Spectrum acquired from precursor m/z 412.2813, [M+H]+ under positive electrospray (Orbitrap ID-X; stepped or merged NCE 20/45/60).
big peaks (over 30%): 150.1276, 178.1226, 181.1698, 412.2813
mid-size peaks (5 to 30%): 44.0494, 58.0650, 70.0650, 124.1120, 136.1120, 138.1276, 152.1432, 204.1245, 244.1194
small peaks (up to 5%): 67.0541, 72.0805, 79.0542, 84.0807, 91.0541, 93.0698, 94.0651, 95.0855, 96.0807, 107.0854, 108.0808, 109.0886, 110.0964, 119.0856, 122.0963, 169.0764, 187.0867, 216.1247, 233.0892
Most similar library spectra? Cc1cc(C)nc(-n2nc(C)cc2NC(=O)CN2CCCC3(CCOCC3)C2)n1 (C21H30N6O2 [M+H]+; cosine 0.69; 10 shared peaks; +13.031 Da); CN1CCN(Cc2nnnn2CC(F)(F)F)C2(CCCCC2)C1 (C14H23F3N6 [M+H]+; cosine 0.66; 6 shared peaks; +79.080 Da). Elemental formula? C22H33N7O. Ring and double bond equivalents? 10. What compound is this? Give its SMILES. Cc1cc(C)nc(-n2nc(C)cc2NC(=O)CN2CCCC3(CCN(C)CC3)C2)n1.
